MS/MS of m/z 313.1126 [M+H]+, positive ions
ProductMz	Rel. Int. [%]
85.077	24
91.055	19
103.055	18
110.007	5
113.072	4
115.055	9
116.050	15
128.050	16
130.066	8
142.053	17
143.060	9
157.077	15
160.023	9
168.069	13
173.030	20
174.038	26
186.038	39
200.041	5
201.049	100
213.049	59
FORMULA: C16H16N4OS
SMILES: O=C1CN(Cc2c(-c3ccccc3)nc3sccn23)CCN1
INSTRUMENT: Bruker timsTOF Pro 2
COLLISION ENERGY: 60 eV
CCS: 173.7
